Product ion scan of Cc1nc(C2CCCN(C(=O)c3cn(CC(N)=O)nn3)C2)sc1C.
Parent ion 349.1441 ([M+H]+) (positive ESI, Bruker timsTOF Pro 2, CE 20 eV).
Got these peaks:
BIG PEAKS, > 30 %: 321.1380	349.1445 [C15H21N6O2S+]. MID-SIZE PEAKS, 5–30 %: 195.0953 [C10H15N2S+]	197.1111 [C10H17N2S+]	238.0649	247.0903	265.1005. SMALL PEAKS, ≤ 5 %: 125.0350	127.0504	139.0871	140.0537 [C7H10NS+]	168.0842 [C9H14NS+]	180.0844 [C10H14NS+]	223.0904 [C11H15N2OS+]	276.1171.
Ion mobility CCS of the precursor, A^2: 181.6
